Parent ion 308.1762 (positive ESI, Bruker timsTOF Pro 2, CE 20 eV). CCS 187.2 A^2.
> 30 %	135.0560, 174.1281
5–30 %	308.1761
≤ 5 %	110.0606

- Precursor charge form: [M+H]+
- Exact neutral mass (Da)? 307.1685
- Anyone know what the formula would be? C19H21N3O
- Give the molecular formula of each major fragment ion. 174.1281 C12H16N+; 135.0560 C7H7N2O+
- Proposed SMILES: Cc1cc(NC(=O)N2CCC(=Cc3ccccc3)CC2)ccn1
